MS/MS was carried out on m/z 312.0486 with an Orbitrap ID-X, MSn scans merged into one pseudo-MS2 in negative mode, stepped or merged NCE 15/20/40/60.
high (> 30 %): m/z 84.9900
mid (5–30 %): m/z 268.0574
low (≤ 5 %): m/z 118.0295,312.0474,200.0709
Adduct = [M-H]-
Formula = C14H10F3NO4
Groups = carboxylic acid, benzene ring, trifluoromethyl
Smiles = c1(-c2ccccc2OC(F)(F)F)noc(C2CC2)c1C(=O)O
